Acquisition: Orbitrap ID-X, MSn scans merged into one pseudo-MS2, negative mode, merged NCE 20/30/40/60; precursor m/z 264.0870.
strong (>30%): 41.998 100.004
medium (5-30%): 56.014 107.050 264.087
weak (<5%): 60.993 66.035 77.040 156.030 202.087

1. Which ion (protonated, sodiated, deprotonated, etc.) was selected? [M-H]-
2. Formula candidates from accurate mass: C7H16N5O4P (+1.1 ppm), C13H15NO5 (-2.8 ppm), C9H11F4N5 (-2.9 ppm); 7 CHNOPSFCl formulas within 5 ppm
3. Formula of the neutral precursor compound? C13H15NO5
4. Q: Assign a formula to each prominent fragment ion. 107.050 C7H7O-, 100.004 C3H2NO3-, 41.998 CNO-
5. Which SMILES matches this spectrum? OC1CCN(C(=O)OCc2ccccc2)C1C(=O)O
